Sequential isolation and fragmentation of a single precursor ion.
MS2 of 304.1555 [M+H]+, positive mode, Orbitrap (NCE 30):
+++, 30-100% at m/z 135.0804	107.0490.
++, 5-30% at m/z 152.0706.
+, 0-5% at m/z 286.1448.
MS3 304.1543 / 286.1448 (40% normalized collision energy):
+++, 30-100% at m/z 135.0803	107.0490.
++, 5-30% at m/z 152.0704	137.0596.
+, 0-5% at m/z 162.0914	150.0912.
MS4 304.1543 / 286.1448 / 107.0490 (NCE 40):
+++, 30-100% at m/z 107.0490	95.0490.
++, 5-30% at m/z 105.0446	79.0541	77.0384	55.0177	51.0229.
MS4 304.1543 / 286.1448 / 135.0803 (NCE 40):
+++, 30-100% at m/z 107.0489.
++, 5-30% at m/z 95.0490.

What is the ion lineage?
C17H22NO4+, minus H2O gives C17H20NO3+, minus C10H13NO2 gives C7H7O+
C17H22NO4+, minus H2O gives C17H20NO3+, minus C8H9NO2 gives C9H11O+
{"formula": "C17H21NO4", "class": "Benzenoids > Benzene and substituted derivatives > Phenethylamines", "smiles": "CC(Cc1ccc(O)cc1)NCC(O)c1cc(O)cc(O)c1", "name": "fenoterol"}
